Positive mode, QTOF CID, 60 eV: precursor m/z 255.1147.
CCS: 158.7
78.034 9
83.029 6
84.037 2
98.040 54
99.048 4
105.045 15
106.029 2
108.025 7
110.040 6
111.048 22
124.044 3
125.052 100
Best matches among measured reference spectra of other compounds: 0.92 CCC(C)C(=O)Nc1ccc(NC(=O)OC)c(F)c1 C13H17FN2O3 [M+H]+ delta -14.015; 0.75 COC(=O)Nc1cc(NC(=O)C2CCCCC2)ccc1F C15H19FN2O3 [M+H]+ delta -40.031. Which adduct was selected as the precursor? [M+H]+. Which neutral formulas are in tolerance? C14H19ClO2 (+0.3 ppm), C12H15FN2O3 (+3.0 ppm), C12H18N2O2S (-5.8 ppm), C7H16ClFN6O (+6.3 ppm), C6H16FN6O2P (+7.0 ppm); 18 CHNOPSFCl formulas within 10 ppm. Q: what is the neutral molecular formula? C12H15FN2O3. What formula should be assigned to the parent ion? C12H16FN2O3+. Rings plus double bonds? 6. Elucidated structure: COC(=O)Nc1ccc(NC(=O)C(C)C)cc1F.
